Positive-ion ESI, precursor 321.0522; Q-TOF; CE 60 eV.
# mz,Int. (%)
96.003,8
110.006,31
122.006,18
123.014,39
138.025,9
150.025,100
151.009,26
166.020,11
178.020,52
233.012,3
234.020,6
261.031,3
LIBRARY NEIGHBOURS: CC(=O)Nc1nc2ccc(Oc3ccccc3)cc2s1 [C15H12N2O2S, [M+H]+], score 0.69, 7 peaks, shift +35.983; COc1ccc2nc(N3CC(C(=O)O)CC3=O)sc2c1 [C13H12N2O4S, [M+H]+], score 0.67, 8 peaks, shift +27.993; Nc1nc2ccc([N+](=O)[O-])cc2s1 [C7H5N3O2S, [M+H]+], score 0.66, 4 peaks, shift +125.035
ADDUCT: [M+H]+
CANDIDATE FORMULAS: C12H11F3N2O3S (+2.1 ppm), C18H12N2S2 (+2.3 ppm), C16H9N4O2P (-4.3 ppm), C10H8F4N6S (-5.6 ppm), C20H13ClS (+7.1 ppm); 95 CHNOPSFCl formulas within 10 ppm
FORMULA: C12H11F3N2O3S
SMILES: O(CC(F)(F)F)c1ccc2nc(NC(=O)COC)sc2c1
NAME: 2-methoxy-N-[6-(2,2,2-trifluoroethoxy)-1,3-benzothiazol-2-yl]acetamide
